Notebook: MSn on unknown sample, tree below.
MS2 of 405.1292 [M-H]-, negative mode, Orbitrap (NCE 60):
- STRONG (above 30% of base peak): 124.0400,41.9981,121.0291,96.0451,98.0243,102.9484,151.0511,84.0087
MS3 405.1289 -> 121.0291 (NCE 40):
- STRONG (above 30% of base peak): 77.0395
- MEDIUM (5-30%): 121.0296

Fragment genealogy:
C19H21N2O8- -(C12H16N2O6)-> C7H5O2-
{"formula": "C19H22N2O8", "smiles": "C=C1CCOC2(C(O)C(C)(O)COC(=O)c3ccccc3)NC(=O)C1(O)NC2=O", "name": "Bicyclomycin benzoate"}
